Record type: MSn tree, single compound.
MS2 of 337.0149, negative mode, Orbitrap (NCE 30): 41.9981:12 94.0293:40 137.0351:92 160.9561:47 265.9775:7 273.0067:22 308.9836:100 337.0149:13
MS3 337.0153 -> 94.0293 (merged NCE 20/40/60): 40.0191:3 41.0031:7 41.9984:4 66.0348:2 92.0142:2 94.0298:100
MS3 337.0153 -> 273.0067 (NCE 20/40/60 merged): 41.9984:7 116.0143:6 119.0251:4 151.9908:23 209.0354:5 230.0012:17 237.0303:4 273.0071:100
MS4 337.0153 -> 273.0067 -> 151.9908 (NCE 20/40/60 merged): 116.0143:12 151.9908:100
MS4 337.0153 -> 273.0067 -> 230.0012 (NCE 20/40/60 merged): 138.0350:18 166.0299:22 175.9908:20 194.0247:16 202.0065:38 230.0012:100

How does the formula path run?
C15H11Cl2N2O3- -(C10H7Cl2NO2)-> C5H4NO-
C15H11Cl2N2O3- -(C2H5Cl)-> C13H6ClN2O3- -(C6H3NO2)-> C7H3ClNO-
C15H11Cl2N2O3- -(C2H5Cl)-> C13H6ClN2O3- -(CHNO)-> C12H5ClNO2-
- Adduct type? [M-H]-
- Determine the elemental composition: C15H12Cl2N2O3
- Inferred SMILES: O=C(NC1CCOc2c1ccc(Cl)c2Cl)c1cccc(=O)[nH]1
